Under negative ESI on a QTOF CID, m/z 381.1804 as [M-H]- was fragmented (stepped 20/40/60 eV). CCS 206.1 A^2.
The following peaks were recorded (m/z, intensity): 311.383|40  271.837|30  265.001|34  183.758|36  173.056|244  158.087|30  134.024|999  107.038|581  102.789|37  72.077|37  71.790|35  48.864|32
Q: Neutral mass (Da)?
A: 382.1893
Q: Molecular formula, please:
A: C22H26N2O4
Q: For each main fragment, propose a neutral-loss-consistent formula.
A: 134.024 C7H4NO2-, 107.038 C6H5NO-
Q: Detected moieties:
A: amide; phenol; methoxy; benzene ring
Q: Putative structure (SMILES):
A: CCN(CC(=O)Nc1ccccc1OC)C(=O)C1CCCc2c(O)cccc21
